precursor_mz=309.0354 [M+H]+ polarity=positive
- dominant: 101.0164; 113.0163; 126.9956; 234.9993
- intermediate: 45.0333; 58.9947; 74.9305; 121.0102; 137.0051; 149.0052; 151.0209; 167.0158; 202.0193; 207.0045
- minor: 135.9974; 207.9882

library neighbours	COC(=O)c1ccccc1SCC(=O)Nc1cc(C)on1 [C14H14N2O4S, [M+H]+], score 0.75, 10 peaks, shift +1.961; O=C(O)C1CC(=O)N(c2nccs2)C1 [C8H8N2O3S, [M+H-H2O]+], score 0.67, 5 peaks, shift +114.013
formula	C13H12N2O3S2
precursor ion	C13H13N2O3S2+
fragments	126.9956 C4H3N2OS+, 113.0163 C4H5N2S+, 101.0164 C3H5N2S+
smiles	s1ccnc1NC(=O)CSc1ccccc1C(=O)OC
name	methyl 2-{[2-oxo-2-(1,3-thiazol-2-ylamino)ethyl]sulfanyl}benzoate
instrument	Orbitrap ID-X
collision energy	60% (normalized)
